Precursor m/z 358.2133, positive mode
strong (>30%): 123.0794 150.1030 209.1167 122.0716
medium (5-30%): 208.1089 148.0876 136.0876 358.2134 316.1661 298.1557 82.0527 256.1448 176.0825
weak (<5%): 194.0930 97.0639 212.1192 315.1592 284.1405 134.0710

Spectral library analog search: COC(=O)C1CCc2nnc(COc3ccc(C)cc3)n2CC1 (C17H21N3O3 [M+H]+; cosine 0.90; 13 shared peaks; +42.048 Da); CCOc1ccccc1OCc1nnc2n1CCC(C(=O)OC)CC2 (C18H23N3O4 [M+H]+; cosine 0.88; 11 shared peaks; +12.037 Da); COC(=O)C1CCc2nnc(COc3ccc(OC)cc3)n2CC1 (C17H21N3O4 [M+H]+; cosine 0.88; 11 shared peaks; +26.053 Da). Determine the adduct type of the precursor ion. [M+H]+. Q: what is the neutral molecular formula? C20H27N3O3. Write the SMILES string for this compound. COC(=O)C1CCc2nnc(COc3cc(C)ccc3C(C)C)n2CC1. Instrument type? Bruker timsTOF Pro 2. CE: 40 eV. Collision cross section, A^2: 193.7.
